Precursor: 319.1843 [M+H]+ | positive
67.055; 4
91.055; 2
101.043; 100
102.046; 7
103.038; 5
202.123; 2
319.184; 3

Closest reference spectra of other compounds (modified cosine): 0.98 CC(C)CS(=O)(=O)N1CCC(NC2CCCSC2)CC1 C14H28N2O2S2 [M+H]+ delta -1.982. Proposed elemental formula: C18H26N2OS. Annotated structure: O=C(c1ccc(CNC2CCCSC2)cc1)N1CCCCC1. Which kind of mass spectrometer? Bruker timsTOF Pro 2. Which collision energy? stepped 20/40/60 eV. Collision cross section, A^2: 190.3.
